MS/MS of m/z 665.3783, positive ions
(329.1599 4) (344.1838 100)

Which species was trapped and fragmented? [2M+Na]+. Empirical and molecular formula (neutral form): C18H27NO4. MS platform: Bruker timsTOF Pro 2. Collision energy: 60 eV. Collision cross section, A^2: 258.4.
